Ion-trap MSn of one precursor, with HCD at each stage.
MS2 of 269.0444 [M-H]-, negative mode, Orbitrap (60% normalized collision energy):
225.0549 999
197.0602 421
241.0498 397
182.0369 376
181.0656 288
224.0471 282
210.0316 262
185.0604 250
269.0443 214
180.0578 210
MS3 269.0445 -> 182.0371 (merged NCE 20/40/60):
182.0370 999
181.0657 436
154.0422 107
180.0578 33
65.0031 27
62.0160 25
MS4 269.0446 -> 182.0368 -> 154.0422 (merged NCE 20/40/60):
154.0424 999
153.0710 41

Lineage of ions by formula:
C15H9O5- -(C3H3O3)-> C12H6O2- -(CO)-> C11H6O-
Formula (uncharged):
C15H10O5
Ontology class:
Benzenoids > Anthracenes > Anthraquinones
Which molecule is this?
emodin
Elucidated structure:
c1c(O)cc(O)c2c1C(=O)c1cc(C)cc(O)c1C2=O
